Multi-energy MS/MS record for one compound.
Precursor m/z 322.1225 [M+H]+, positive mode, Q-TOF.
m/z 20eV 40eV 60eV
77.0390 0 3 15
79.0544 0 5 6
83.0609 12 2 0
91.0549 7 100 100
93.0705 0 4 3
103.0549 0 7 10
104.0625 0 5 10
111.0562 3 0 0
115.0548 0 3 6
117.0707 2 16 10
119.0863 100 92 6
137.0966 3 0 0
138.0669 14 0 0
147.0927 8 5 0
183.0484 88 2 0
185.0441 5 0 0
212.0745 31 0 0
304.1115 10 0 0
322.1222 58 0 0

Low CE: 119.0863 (C9H11+) most intense. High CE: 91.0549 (C7H7+) most intense.
Fragments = 212.0745 C10H14NO2S+; 183.0484 C9H11O2S+; 138.0669 C6H8N3O+; 119.0863 C9H11+; 117.0707 C9H9+; 91.0549 C7H7+; 83.0609 C4H7N2+; 77.0390 C6H5+
Formula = C15H19N3O3S
Smiles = CC(C)c1cccc(S(=O)(=O)NCc2nc(C3CC3)no2)c1
Name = N-[(3-cyclopropyl-1,2,4-oxadiazol-5-yl)methyl]-3-(propan-2-yl)benzene-1-sulfonamide
